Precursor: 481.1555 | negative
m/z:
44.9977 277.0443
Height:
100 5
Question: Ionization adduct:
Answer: [M+HCOO]-
Question: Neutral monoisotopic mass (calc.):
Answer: 436.1581
Question: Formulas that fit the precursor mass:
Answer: C21H18F2N8O (+0.3 ppm), C12H29N4O11P (+0.6 ppm), C20H25FN4O4S (-1.7 ppm); 111 CHNOPSFCl formulas within 5 ppm
Question: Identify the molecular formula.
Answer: C20H25FN4O4S
Question: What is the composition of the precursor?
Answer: C21H26FN4O6S-
Question: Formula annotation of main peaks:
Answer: 44.9977 CHO2-
Question: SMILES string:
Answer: S(CC(=O)N1CCN(C(=O)OCC)CC1)c1ncc(CO)n1Cc1ccc(F)cc1
Question: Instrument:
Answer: Orbitrap ID-X
Question: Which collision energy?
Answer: NCE 20%
